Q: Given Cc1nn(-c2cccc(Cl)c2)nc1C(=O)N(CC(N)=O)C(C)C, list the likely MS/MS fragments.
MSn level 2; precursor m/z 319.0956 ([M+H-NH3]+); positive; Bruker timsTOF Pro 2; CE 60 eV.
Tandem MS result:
75.0229 (15)
99.0002 (54)
101.0391 (13)
111.0000 (100)
115.0296 (46)
116.0369 (25)
123.0002 (19)
123.9955 (40)
137.0158 (15)
151.0064 (85)
220.0273 (36)
Ion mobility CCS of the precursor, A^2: 175.2
